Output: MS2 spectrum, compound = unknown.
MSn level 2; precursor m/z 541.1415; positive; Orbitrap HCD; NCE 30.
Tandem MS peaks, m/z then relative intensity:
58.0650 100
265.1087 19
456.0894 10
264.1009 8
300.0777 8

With [M+H]+ as the ion type, we get M = 541.1415 - 1.0073 = 540.1342.
Taking C25H25ClN6O4S from the 320 candidates at 5 ppm (-0.8 ppm error, RDBE 16).
Proposed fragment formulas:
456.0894 C21H19ClN5O3S+, loss of C4H7NO
265.1087 C15H13N4O+, loss of C10H13ClN2O3S
58.0650 C3H8N+, loss of C22H18ClN5O4S
These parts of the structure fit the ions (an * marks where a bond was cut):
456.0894 *Nc1cccc(S(=O)(=O)Nc2nc3ccccc3nc2Nc2cc(OC)ccc2Cl)c1
265.1087 *Nc1nc2ccccc2nc1Nc1cc(OC)ccc1*
58.0650 *C(C)(C)N
Class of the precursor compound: Organic acids and derivatives > Carboxylic acids and derivatives > Amino acids, peptides, and analogues
The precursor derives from Pilaralisib (C25H25ClN6O4S), SMILES COc1ccc(Cl)c(Nc2nc3ccccc3nc2NS(=O)(=O)c2cccc(NC(=O)C(C)(C)N)c2)c1.
